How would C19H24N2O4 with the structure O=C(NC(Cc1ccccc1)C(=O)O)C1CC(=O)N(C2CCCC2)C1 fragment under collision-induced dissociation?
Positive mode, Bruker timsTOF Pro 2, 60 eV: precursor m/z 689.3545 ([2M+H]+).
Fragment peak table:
84.0451 5
98.0971 55
120.0817 31
152.1074 2
166.0870 10
180.1024 2
198.1133 9
202.0873 21
230.0819 11
231.1139 100
248.0927 22
259.1083 5
277.1189 30
299.1766 17
345.1816 35
Collision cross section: 250.5
